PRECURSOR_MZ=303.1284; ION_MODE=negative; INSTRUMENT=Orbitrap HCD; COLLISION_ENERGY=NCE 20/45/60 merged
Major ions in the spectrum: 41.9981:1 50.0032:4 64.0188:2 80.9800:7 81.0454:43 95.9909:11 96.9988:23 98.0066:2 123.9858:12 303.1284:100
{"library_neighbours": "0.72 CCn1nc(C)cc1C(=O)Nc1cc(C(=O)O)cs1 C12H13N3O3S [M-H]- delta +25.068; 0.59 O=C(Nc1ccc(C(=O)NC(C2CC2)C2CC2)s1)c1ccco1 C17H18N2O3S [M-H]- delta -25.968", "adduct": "[M-H]-", "candidate_formulas": "C15H20N4OS (-0.3 ppm), C14H22ClFN2O2 (+1.0 ppm), C12H18F2N4O3 (+3.2 ppm), C14H24O5S (+4.0 ppm); 17 CHNOPSFCl formulas within 5 ppm", "formula": "C15H20N4OS", "smiles": "Cc1nccn1CC1CCN(C(=O)Nc2cccs2)CC1"}
